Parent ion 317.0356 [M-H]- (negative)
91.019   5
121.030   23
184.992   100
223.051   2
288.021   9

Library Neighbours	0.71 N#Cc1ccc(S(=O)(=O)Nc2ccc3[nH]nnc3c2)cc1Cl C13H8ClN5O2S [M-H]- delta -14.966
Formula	C13H10N4O4S
Fragments	184.992 C7H5O4S-, 121.030 C7H5O2-, 91.019 C6H3O-
Smiles	N(c1ccc2[nH]nnc2c1)S(=O)(=O)c1ccc2c(c1)OCO2
Name	N-(1H-1,2,3-benzotriazol-5-yl)-1,3-dioxaindane-5-sulfonamide
Instrument	Bruker timsTOF Pro 2
Collision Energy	40 eV
Ccs	169.6
